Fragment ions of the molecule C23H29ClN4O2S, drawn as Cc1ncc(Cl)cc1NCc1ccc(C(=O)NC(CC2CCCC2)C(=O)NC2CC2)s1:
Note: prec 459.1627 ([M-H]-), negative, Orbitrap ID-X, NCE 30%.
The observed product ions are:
141.022|0.027[C6H6ClN2-]  221.128|1.000  237.025|0.075  305.132|0.097
